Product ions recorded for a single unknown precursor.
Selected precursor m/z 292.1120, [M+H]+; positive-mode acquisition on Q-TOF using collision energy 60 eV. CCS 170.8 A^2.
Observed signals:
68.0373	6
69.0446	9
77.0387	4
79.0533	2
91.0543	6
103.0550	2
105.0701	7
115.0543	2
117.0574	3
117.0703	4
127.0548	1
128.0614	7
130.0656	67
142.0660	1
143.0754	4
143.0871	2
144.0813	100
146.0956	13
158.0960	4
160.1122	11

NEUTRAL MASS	291.1041
PRECURSOR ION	C14H18N3O2S+
FRAGMENTS	160.1122 C11H14N+, 146.0956 C10H12N+, 144.0813 C10H10N+, 130.0656 C9H8N+, 128.0614 C10H8+, 105.0701 C8H9+, 69.0446 C3H5N2+, 68.0373 C3H4N2+
DIAGNOSTIC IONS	91.0543 = benzyl/tropylium, 77.0387 = phenyl
FORMULA	C14H17N3O2S
RDBE	8
GROUPS	aniline nitrogen; sulfonamide; benzene ring; pyrazole
SMILES	c1c(C)cc2c(c1C)CCCN2S(=O)(=O)c1cn[nH]c1
